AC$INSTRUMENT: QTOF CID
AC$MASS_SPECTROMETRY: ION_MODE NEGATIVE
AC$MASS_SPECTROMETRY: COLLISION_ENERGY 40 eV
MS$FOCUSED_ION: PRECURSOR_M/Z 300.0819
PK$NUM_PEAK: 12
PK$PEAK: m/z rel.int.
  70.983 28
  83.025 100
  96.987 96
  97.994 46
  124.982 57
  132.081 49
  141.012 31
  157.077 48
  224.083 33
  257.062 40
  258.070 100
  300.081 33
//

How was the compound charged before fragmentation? [M-H]-
Neutral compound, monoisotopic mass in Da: 301.0885
Determine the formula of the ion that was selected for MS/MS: C15H14N3O2S-
Key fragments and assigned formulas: 258.070 C13H12N3OS-; 141.012 C5H5N2OS-; 132.081 C9H10N-; 124.982 C4HN2OS-; 97.994 C3H2N2S-; 96.987 C3HN2S-
What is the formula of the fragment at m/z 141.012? C5H5N2OS-
What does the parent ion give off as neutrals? C2H2O (ketene) to 258.070
Identify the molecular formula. C15H15N3O2S
Rings/DBs: 10
Functional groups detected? amide, benzene ring, thiazole
Structure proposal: CC(=O)Nc1nc(C(=O)N2c3ccccc3CC2C)cs1
